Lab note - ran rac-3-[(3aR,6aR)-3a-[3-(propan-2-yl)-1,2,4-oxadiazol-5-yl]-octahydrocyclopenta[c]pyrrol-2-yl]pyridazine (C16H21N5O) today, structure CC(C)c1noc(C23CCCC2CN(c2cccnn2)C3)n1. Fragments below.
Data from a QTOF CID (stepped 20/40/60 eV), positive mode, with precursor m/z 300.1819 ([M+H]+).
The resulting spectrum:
ions:
  - {mz: 300.1829, intensity: 1000}
  - {mz: 216.1139, intensity: 181}
  - {mz: 188.1190, intensity: 577}
  - {mz: 171.0924, intensity: 59}
  - {mz: 160.0878, intensity: 31}
  - {mz: 147.0806, intensity: 30}
  - {mz: 146.0720, intensity: 59}
  - {mz: 133.0646, intensity: 46}
  - {mz: 132.0565, intensity: 135}
  - {mz: 108.0562, intensity: 168}
  - {mz: 96.0563, intensity: 167}
  - {mz: 93.0705, intensity: 102}
  - {mz: 91.0549, intensity: 97}
  - {mz: 81.0709, intensity: 26}
  - {mz: 81.0459, intensity: 33}
  - {mz: 77.0397, intensity: 101}
CCS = 171.7
